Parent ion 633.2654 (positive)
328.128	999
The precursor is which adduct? [2M+Na]+. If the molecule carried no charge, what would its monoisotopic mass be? 305.1376. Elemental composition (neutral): C15H19N3O4. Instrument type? Bruker timsTOF Pro 2. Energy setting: 40 eV. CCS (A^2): 245.6.
